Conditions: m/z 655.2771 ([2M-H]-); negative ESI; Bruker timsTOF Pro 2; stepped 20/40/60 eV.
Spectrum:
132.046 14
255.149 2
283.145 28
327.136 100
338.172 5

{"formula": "C18H20N2O4", "smiles": "Cc1ccc2oc(C(=O)N3C(C(=O)O)CC4CCCCC43)cc2n1"}
